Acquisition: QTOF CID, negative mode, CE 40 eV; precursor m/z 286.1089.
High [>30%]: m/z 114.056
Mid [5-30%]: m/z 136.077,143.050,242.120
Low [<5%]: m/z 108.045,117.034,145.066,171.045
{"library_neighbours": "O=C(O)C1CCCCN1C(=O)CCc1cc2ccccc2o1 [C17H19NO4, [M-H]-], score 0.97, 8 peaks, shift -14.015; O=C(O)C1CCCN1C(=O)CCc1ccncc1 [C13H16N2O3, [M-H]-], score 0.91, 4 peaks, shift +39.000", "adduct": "[M-H]-", "formula": "C16H17NO4", "fragments": "242.120 C15H16NO2-, 143.050 C10H7O-, 136.077 C8H10NO-, 117.034 C8H5O-, 114.056 C5H8NO2-", "smiles": "O=C(O)C1CCCN1C(=O)CCc1cc2ccccc2o1"}
